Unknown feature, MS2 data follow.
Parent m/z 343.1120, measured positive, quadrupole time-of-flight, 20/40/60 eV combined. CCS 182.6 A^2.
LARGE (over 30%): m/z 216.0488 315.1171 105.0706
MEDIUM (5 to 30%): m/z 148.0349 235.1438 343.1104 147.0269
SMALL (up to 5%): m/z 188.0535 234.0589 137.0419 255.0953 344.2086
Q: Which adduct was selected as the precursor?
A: [M+H-NH3]+
Q: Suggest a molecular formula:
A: C18H21N3O3S
Q: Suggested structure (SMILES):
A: Cc1ccc(Cc2nc(C(=O)N3CCOC(C)C3C(N)=O)cs2)cc1
